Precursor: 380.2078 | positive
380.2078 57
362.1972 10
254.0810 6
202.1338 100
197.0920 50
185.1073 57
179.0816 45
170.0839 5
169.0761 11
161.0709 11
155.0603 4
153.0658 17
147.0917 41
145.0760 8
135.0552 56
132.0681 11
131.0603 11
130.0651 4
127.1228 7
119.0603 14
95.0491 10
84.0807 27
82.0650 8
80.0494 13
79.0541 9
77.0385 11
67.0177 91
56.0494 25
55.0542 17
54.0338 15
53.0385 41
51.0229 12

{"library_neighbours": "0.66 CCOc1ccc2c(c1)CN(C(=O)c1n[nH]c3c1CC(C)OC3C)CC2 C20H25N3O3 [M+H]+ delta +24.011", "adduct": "[M+H]+", "candidate_formulas": "C17H30FNO7 (-0.3 ppm), C21H33NOS2 (+0.4 ppm), C21H25N5O2 (-0.8 ppm), C13H29N7O4S (+0.9 ppm); 22 CHNOPSFCl formulas within 5 ppm", "formula": "C21H25N5O2", "fragments": "202.1338 C12H16N3+; 185.1073 C12H13N2+; 179.0816 C9H11N2O2+; 147.0917 C9H11N2+; 135.0552 C7H7N2O+; 84.0807 C5H10N+; 67.0177 C4H3O+; 53.0385 C4H5+", "groups": "amide, pyridine, piperidine, pyrazole", "smiles": "c1cnc2[nH]cc(C3CCN(C(=O)c4n[nH]c5c4CC(C)OC5C)CC3)c2c1", "instrument": "Orbitrap ID-X, MSn scans merged into one pseudo-MS2", "collision_energy": "NCE 20/30/40/60 merged"}
